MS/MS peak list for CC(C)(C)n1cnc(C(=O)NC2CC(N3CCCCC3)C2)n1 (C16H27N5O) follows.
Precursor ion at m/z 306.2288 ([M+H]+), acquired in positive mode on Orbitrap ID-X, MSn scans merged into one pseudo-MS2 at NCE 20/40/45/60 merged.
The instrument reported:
70.040[12] (C2H4N3+); 70.065[23] (C4H8N+); 84.081[17] (C5H10N+); 96.019[21] (C3H2N3O+)
96.044[13] (C5H6NO+); 122.071[33] (C6H8N3+); 138.128[100] (C9H16N+); 165.077[44] (C7H9N4O+)
181.134[30] (C10H17N2O+); 250.166[26] (C12H20N5O+); 306.229[70] (C16H28N5O+)
